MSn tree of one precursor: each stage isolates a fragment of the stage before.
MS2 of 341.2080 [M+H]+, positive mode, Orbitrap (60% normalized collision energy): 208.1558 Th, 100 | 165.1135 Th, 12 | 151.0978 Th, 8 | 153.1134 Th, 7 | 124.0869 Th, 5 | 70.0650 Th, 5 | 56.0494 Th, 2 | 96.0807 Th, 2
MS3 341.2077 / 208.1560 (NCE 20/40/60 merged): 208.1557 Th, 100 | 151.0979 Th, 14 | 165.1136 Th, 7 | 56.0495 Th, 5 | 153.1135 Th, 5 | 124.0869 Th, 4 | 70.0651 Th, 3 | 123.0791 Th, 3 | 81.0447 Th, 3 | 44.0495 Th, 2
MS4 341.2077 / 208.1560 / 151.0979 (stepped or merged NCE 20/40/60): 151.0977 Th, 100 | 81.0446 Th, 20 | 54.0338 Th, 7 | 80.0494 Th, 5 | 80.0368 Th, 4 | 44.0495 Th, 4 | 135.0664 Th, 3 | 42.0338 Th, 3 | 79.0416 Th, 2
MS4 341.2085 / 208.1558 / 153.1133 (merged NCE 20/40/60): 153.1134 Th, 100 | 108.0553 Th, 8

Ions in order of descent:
C18H25N6O+, minus C8H7NO gives C10H18N5+, minus C3H7N gives C7H11N4+
C18H25N6O+, minus C8H7NO gives C10H18N5+, minus C3H5N gives C7H13N4+
Formula	C18H24N6O
Smiles	Cc1cccc(NC(=O)N2CCN(c3cnnc(N(C)C)c3)CC2)c1
